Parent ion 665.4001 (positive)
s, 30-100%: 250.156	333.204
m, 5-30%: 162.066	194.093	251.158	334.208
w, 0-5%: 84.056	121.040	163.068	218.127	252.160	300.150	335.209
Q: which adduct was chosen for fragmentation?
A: [2M+H]+
Q: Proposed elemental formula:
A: C16H24N6O2
Q: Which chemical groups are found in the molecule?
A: methoxy; pyrrolidine
Q: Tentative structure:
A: COC1CC(c2nncn2C)N(c2cncc(OCC(C)C)n2)C1
Q: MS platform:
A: Bruker timsTOF Pro 2
Q: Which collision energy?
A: stepped 20/40/60 eV
Q: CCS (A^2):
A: 250.8
